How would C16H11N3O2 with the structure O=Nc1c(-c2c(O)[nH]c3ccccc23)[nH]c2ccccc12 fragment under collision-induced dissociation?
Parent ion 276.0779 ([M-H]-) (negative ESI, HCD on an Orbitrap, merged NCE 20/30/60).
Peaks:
small peaks (0-5%): 41.9982	245.0712 | mid-size peaks (5-30%): 157.0404	217.0765	276.0770 | big peaks (30-100%): 246.0791
